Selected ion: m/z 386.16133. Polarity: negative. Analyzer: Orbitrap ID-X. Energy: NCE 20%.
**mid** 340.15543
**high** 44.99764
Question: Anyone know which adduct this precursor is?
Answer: [M+HCOO]-
Question: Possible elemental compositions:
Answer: C12H25ClFN5O3 (+0.4 ppm), C20H23NO4 (+1.2 ppm), C10H24FN7O3S (-4.1 ppm), C14H24N5O3P (+4.3 ppm); 17 CHNOPSFCl formulas within 5 ppm
Question: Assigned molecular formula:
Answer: C20H23NO4
Question: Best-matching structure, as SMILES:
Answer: CCC(C(=O)NCCC(O)c1ccc2c(c1)OCO2)c1ccccc1
